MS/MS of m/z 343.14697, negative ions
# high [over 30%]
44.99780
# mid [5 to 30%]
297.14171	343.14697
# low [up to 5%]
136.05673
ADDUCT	[M+HCOO]-
CANDIDATE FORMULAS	C15H20F2N2O2 (-1.7 ppm), C12H27ClN2O2S (+2.0 ppm), C8H17F3N8O (+3.4 ppm), C8H20F2N8S (-4.0 ppm), C10H23FN4O3S (+4.3 ppm); 14 CHNOPSFCl formulas within 5 ppm
FORMULA	C15H20F2N2O2
FRAGMENTS	297.14171 C15H19F2N2O2-, 136.05673 C8H7FN-
NEUTRAL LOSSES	CH2O2 (formic acid from the adduct) to 297.14171
SMILES	C(=O)(NCc1ccc(C(F)F)cc1)NC1CCOC1(C)C
NAME	1-{[4-(difluoromethyl)phenyl]methyl}-3-(2,2-dimethyloxolan-3-yl)urea
INSTRUMENT	Orbitrap ID-X
COLLISION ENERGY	NCE 15/20/60 merged
